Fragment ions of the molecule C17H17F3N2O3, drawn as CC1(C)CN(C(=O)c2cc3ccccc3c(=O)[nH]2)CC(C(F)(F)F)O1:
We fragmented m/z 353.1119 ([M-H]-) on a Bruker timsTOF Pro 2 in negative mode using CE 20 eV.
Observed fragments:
strong (>30%): 353.1116 [C17H16F3N2O3-] 283.1088 [C16H15N2O3-]
medium (5-30%): 255.1139 [C15H15N2O2-] 241.0978 [C14H13N2O2-] 188.0354 144.0455 [C9H6NO-]
Collision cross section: 178.5
